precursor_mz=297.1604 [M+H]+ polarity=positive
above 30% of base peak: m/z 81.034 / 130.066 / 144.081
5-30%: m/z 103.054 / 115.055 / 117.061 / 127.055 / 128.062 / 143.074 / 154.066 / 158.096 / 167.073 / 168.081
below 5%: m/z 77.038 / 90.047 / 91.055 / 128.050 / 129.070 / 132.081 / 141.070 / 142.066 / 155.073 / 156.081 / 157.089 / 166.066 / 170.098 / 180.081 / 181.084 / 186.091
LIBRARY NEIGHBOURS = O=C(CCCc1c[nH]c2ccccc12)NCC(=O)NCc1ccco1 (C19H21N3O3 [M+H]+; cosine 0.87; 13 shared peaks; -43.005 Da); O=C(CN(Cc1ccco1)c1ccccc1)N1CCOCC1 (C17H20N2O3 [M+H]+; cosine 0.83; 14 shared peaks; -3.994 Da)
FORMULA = C18H20N2O2
SMILES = c12ccccc1[nH]cc2CCCC(=O)N(C)Cc1ccco1
INSTRUMENT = Bruker timsTOF Pro 2
COLLISION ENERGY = 60 eV
CCS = 167.4
